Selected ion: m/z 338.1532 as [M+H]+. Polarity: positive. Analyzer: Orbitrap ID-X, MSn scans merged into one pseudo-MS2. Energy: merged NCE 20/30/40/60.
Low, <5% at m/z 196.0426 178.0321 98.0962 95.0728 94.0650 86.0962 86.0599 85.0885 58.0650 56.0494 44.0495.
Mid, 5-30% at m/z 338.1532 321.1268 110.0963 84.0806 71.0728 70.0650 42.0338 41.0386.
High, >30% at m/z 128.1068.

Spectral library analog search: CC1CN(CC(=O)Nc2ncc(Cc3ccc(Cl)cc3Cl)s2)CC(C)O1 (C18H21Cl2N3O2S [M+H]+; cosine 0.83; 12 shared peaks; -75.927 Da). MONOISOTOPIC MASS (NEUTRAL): 337.1460. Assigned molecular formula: C16H23N3O3S. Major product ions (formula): 321.1268 C16H21N2O3S+, 128.1068 C7H14NO+, 110.0963 C7H12N+, 84.0806 C5H10N+, 71.0728 C4H9N+, 70.0650 C4H8N+, 42.0338 C2H4N+, 41.0386 C3H5+. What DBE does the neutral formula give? 7. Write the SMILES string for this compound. CC1CN(CC(=O)Nc2sc3c(c2C(N)=O)CCC3)CC(C)O1.
